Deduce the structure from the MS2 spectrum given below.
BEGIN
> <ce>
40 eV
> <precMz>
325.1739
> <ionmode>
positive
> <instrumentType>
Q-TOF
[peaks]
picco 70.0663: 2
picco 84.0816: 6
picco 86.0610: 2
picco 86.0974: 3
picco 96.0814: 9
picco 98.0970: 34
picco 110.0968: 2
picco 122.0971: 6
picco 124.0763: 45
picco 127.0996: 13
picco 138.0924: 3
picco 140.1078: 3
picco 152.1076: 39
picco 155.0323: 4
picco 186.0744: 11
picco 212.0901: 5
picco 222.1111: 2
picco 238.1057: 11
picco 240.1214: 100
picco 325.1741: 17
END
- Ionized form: [M+H]+
- Molecular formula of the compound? C14H23F3N2O3
- Functional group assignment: lactam, alcohol, tertiary amine, piperidine, trifluoromethyl
- Translate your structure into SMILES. C(F)(F)(F)COCC(O)CN1CCC(N2CCCC2=O)CC1
